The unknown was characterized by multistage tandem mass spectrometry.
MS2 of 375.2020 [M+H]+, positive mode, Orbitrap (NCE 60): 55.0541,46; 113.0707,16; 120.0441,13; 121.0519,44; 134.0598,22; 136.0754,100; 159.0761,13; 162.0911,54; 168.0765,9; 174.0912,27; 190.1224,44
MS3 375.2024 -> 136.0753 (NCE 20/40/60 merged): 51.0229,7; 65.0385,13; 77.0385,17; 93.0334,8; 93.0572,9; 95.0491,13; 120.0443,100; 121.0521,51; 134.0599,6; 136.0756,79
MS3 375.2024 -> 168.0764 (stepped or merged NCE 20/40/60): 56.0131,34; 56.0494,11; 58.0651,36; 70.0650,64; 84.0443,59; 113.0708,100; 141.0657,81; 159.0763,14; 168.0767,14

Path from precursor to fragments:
C19H27N4O4+ -(C11H17N3O3)-> C8H10NO+
C19H27N4O4+ -(C12H17NO2)-> C7H10N3O2+
formula: C19H26N4O4
smiles: C(=O)(CN1C(=O)NC(C)(C)C1=O)NC1CCN(c2ccccc2OC)CC1
